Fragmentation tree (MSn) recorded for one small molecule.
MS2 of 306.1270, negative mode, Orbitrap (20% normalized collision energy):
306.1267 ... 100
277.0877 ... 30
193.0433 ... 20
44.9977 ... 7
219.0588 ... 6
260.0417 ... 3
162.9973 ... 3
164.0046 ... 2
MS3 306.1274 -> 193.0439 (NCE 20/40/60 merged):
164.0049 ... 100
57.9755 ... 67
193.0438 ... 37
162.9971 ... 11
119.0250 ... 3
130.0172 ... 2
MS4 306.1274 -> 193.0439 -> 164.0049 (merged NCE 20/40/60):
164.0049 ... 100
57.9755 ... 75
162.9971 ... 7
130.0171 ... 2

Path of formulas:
C15H20N3O2S- -(C6H11NO)-> C9H9N2OS- -(C2H5)-> C7H4N2OS-
Which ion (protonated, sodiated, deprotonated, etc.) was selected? [M-H]-
What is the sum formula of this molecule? C15H21N3O2S
Which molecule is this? Fabomotizole
Output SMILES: CCOc1ccc2nc(SCCN3CCOCC3)[nH]c2c1
